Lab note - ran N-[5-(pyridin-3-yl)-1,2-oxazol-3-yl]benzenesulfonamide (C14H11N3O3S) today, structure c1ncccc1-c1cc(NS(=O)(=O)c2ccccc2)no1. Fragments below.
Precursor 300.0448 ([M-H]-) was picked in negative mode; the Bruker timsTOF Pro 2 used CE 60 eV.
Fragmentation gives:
63.963 41 O2S-
77.040 97 C6H5-
91.019 3
93.035 100
117.046 34 C7H5N2-
141.001 60 C6H5O2S-
158.037 2 C8H4N3O-
159.039 2
